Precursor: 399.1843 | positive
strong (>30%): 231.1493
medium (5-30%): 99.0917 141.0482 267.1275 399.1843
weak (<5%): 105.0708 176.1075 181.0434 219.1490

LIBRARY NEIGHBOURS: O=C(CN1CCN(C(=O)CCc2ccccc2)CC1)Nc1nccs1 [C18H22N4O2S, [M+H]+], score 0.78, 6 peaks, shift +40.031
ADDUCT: [M+H]+
FORMULA: C21H26N4O2S
SMILES: Cc1ccc(CC(=O)N2CCN(CC(=O)Nc3nc4c(s3)CCC4)CC2)cc1
INSTRUMENT: Orbitrap ID-X
COLLISION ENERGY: NCE 30
